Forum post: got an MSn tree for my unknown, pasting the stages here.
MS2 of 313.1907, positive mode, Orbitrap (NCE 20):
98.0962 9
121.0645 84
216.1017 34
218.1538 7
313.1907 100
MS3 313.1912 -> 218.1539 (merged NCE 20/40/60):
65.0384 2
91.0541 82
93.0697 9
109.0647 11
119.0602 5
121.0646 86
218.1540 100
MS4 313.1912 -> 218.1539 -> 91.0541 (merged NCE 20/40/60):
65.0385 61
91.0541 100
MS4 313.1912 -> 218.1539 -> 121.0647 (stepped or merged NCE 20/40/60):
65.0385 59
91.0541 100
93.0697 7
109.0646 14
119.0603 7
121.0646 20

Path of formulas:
C19H25N2O2+ -(C5H5NO)-> C14H20NO+ -(C7H13NO)-> C7H7+
C19H25N2O2+ -(C5H5NO)-> C14H20NO+ -(C6H11N)-> C8H9O+
Q: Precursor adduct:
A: [M+H]+
Q: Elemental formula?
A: C19H24N2O2
Q: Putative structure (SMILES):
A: COc1ccccc1CN1CCCC(COc2ccncc2)C1
